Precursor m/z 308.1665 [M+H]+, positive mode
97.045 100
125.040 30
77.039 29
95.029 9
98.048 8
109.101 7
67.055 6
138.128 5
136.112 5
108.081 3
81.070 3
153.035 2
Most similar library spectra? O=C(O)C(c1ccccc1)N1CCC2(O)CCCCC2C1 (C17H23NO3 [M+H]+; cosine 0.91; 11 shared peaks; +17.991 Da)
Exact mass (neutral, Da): 307.1584
Neutral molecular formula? C17H22FNO3
Assign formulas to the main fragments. 138.128 C9H16N+, 136.112 C9H14N+, 125.040 C7H6FO+, 109.101 C8H13+, 97.045 C6H6F+, 95.029 C6H4F+, 77.039 C6H5+, 67.055 C5H7+
Write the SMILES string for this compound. O=C(O)C(c1ccc(F)cc1)N1CCC2(O)CCCCC2C1
Instrument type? Bruker timsTOF Pro 2
CE: 60 eV
Collision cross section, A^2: 169.3
